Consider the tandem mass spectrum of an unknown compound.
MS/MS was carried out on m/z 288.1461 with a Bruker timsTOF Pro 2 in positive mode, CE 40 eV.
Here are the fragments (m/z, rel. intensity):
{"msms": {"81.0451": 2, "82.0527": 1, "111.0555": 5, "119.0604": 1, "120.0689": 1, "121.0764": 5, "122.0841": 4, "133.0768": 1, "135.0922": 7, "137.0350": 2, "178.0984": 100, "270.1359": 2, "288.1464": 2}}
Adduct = [M+H]+
Neutral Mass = 287.1382
Fragments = 178.0984 C9H12N3O+, 135.0922 C8H11N2+, 122.0841 C7H10N2+, 121.0764 C7H9N2+, 111.0555 C5H7N2O+
Formula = C14H17N5O2
Rdbe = 9
Groups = amide; methoxy; imidazole
Name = N-({5H,6H,7H,8H-imidazo[1,2-a]pyridin-7-yl}methyl)-6-methoxypyridazine-3-carboxamide
Smiles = COc1ccc(C(=O)NCC2CCn3ccnc3C2)nn1
